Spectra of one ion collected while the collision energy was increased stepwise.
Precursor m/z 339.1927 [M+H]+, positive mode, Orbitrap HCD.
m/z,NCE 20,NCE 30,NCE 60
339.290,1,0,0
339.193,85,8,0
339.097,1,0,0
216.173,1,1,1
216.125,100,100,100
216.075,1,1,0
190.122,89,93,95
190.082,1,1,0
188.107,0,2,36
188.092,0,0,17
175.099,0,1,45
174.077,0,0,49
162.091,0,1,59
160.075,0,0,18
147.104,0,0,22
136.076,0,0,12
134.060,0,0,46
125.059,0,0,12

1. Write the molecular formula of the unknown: C18H22N6O
2. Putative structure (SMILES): COc1cccc(N2CCCC(Nc3ncnc4c3cnn4C)C2)c1
